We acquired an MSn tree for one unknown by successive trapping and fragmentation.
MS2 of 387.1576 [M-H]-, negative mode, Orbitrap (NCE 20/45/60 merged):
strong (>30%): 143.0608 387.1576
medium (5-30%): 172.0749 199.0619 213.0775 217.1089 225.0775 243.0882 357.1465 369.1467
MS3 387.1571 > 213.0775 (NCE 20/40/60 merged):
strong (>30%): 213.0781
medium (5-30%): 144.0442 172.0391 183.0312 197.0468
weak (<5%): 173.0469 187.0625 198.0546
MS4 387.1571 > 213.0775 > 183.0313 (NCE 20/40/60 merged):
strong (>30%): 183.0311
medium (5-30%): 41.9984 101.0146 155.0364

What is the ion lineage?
C21H19N6O2- -(C10H10N2O)-> C11H9N4O- -(C2H6)-> C9H3N4O-
Formula: C21H20N6O2
Smiles: O=C(Nc1ccc2nc(N3CCOCC3)[nH]c2c1)c1cn[nH]c1-c1ccccc1
